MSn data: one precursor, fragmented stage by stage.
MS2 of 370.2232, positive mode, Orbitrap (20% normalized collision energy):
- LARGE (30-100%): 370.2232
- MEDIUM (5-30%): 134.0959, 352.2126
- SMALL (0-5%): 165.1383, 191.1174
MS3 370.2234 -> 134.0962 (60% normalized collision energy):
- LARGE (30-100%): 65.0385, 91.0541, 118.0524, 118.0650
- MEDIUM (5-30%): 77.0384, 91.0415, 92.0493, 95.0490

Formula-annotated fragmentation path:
C20H28N5O2+ -(C11H16N4O2)-> C9H12N+
- Ionized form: [M+H]+
- Which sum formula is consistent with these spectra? C20H27N5O2
- Compound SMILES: Cn1cc(C(=O)Nc2ccc(N3CCOCC3)cn2)c(C2CCCCC2)n1
